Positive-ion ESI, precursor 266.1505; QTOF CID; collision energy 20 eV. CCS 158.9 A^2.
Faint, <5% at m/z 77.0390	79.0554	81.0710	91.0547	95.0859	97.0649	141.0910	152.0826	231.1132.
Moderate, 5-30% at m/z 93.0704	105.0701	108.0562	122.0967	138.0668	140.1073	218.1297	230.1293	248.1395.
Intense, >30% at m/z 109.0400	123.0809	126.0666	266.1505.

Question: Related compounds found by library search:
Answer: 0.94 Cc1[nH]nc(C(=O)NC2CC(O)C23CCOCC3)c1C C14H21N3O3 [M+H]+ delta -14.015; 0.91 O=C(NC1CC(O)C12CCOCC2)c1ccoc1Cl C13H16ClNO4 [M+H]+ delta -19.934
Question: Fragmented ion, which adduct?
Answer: [M+H]+
Question: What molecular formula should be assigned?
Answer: C13H19N3O3
Question: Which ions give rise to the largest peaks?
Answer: 248.1395 C13H18N3O2+; 218.1297 C12H16N3O+; 140.1073 C8H14NO+; 138.0668 C6H8N3O+; 126.0666 C5H8N3O+; 123.0809 C8H11O+; 109.0400 C5H5N2O+; 93.0704 C7H9+
Question: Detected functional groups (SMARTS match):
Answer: amide, alcohol, pyrazole
Question: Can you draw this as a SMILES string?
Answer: C1CC2(CCO1)C(O)CC2NC(=O)c1n[nH]cc1C
